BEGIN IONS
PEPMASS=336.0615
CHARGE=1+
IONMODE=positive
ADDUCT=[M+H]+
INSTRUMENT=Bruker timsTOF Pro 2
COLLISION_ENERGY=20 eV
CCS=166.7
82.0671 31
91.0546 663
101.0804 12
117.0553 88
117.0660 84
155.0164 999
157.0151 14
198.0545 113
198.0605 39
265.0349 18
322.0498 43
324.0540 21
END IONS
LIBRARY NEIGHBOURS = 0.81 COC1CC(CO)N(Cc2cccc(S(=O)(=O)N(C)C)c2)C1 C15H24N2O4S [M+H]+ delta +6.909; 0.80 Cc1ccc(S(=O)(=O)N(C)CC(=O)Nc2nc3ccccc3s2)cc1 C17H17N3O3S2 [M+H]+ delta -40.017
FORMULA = C12H12F3N3O3S
PRECURSOR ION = C12H13F3N3O3S+
FRAGMENTS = 322.0498 C11H11F3N3O3S+; 155.0164 C7H7O2S+; 91.0546 C7H7+
SMILES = Cc1ccc(S(=O)(=O)NC(C)c2nc(C(F)(F)F)no2)cc1
